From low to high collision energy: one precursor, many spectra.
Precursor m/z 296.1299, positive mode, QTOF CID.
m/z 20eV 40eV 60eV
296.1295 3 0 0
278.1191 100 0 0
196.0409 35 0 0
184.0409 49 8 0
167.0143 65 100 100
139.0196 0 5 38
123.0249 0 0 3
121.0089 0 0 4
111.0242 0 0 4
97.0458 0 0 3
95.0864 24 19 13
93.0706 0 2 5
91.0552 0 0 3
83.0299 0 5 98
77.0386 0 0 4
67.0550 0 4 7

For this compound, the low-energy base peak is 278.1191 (C15H17FNO3+) and the high-energy base peak is 167.0143 (C8H4FO3+).
1. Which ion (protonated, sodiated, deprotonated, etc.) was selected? [M+H]+
2. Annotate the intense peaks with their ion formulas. 278.1191 C15H17FNO3+; 196.0409 C9H7FNO3+; 184.0409 C8H7FNO3+; 167.0143 C8H4FO3+; 139.0196 C7H4FO2+; 95.0864 C7H11+
3. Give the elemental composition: C15H18FNO4
4. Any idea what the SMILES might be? O=C(O)c1ccc(C(=O)NCC2CCCCC2O)c(F)c1
